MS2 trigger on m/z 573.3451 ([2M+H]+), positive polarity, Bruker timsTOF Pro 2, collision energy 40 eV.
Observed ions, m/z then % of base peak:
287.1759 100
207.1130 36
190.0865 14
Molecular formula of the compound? C17H22N2O2. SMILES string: CCCNC(=O)c1cccc(C(=O)NC2CC=CCC2)c1. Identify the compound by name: N1-(cyclohex-3-en-1-yl)-N3-propylbenzene-1,3-dicarboxamide.
